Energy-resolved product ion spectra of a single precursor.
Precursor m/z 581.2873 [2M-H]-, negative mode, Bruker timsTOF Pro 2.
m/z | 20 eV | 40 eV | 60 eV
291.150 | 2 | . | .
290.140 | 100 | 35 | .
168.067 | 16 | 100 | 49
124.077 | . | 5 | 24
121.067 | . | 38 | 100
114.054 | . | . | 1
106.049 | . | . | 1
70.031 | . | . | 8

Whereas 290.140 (C16H20NO4-) is the most intense fragment under gentle conditions, 121.067 (C8H9O-) prevails under harsh ones.
fragments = 290.140 C16H20NO4-, 168.067 C8H10NO3-, 124.077 C7H10NO-, 121.067 C8H9O-
formula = C16H21NO4
smiles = Cc1cccc(OCCC(=O)N2CCC(C(=O)O)C2)c1C
